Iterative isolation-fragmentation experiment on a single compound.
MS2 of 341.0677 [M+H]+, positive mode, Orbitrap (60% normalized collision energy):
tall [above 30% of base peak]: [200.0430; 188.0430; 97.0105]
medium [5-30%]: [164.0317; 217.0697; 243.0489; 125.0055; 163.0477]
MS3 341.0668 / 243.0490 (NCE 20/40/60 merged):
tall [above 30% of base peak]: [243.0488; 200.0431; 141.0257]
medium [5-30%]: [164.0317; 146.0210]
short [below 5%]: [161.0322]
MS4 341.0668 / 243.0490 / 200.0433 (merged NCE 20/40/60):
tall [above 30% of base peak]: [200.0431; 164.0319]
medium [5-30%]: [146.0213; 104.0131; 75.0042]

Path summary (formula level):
C14H12F3N4OS+, minus C5H6S gives C9H6F3N4O+, minus CHNO gives C8H5F3N3+
1. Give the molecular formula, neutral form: C14H11F3N4OS
2. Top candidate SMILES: O=C(Cc1ccsc1)NCc1nnc2cc(C(F)(F)F)ccn12
